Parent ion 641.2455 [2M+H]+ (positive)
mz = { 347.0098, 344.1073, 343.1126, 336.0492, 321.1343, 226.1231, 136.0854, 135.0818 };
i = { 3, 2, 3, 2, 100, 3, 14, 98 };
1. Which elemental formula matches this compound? C16H20N2O3S
2. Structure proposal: N(C)S(=O)(=O)c1ccc(NCc2ccc(C)c(OC)c2)cc1
3. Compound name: 4-{[(3-methoxy-4-methylphenyl)methyl]amino}-N-methylbenzene-1-sulfonamide
4. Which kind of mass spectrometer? Bruker timsTOF Pro 2
5. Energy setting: 20/40/60 eV combined
6. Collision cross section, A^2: 289.8
